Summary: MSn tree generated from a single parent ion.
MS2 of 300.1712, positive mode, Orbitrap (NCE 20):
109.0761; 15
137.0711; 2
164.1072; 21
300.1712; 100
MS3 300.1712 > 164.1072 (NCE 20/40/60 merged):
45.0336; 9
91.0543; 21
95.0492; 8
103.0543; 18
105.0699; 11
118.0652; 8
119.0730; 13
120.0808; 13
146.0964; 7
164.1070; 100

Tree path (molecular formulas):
C17H22N3O2+ -(C7H8N2O)-> C10H14NO+
Identify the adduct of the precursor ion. [M+H]+. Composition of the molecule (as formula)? C17H21N3O2. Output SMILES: Cc1n[nH]c(C)c1CC(=O)N1CCOC(c2ccccc2)C1.
